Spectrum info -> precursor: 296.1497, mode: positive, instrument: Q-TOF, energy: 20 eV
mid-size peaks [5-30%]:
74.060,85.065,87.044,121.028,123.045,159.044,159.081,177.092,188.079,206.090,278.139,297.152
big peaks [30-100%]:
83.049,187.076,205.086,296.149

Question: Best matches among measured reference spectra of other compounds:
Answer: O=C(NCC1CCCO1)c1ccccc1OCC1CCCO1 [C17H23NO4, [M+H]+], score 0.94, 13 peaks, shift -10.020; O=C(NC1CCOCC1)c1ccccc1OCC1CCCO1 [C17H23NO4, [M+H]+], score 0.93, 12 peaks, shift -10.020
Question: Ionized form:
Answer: [M+H]+
Question: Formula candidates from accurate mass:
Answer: C16H25NS2 (-1.4 ppm), C15H21NO5 (+1.5 ppm), C13H23F2NO2S (+2.3 ppm), C12H22FNO6 (-2.3 ppm), C15H22ClN3O (-9.2 ppm); 19 CHNOPSFCl formulas within 10 ppm
Question: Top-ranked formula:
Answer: C15H21NO5
Question: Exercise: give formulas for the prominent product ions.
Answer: 278.139 C15H20NO4+, 205.086 C12H13O3+, 187.076 C12H11O2+, 177.092 C11H13O2+, 159.081 C11H11O+, 123.045 C7H7O2+, 87.044 C4H7O2+, 83.049 C5H7O+
Question: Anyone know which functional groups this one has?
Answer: amide; alcohol; benzene ring
Question: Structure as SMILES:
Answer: O=C(NCC(O)CO)c1ccccc1OCC1CCCO1
